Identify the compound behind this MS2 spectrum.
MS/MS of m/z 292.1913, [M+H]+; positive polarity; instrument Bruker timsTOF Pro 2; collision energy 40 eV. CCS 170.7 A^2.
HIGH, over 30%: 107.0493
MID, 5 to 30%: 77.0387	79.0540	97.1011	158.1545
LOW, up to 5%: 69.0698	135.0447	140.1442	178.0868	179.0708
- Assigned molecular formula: C17H25NO3
- Detected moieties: amide; phenol; alcohol; benzene ring
- SMILES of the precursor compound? O=C(Cc1ccccc1O)N(CCO)CC1CCCCC1
